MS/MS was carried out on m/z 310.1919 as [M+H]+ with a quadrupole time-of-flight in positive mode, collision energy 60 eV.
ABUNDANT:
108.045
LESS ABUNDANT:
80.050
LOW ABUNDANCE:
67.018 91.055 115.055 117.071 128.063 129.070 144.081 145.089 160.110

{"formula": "C19H23N3O", "fragments": "145.089 C10H11N+, 128.063 C10H8+, 108.045 C6H6NO+, 91.055 C7H7+, 80.050 C5H6N+", "diagnostic_ions": "91.055 = benzyl/tropylium", "groups": "amide; tertiary amine; benzene ring; pyrrolidine", "smiles": "Cc1[nH]ccc1C(=O)N1CC2CN(C)C(c3ccccc3)C2C1"}
